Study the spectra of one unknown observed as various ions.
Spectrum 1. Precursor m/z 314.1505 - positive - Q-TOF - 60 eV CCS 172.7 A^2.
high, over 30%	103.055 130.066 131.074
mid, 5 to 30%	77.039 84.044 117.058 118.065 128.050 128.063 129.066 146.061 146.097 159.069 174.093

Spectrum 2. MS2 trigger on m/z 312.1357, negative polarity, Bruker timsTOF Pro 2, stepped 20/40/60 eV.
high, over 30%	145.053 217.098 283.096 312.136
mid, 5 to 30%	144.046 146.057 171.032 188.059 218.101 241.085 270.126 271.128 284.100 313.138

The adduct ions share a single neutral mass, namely 313.1432 from 314.1505 as [M+H]+; 313.1430 from 312.1357 as [M-H]-.
Formula	C17H19N3O3
Fragments	from the [M-H]- precursor, 283.096 C15H13N3O3-; 270.126 C15H16N3O2-; 217.098 C12H13N2O2-; 145.053 C9H7NO-; 144.046 C9H6NO-
Smiles	CCOc1cccc2[nH]cc(CC(=O)NCCc3ccon3)c12
